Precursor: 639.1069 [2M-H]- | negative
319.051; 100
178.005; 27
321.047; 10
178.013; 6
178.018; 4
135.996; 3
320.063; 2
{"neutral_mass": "320.0564", "formula": "C15H13ClN2O4", "fragments": "178.013 C8H4NO4-; 178.005 C9H5ClNO-", "smiles": "O=C(O)C1CCN(C(=O)c2cc(-c3cccc(Cl)c3)on2)C1", "instrument": "Bruker timsTOF Pro 2", "collision_energy": "stepped 20/40/60 eV", "ccs": "236.0"}
